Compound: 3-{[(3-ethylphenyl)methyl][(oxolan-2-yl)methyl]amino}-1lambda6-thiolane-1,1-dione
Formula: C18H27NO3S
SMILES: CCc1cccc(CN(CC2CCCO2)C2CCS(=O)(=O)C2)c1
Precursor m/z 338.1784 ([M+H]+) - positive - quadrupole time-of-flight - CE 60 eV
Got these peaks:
77.0390:10 [C6H5+]
78.0466:6 [C6H6+]
79.0545:4 [C6H7+]
91.0547:52 [C7H7+]
93.0704:7 [C7H9+]
103.0548:16 [C8H7+]
104.0625:23 [C8H8+]
115.0549:8 [C9H7+]
117.0704:18 [C9H9+]
119.0860:100 [C9H11+]
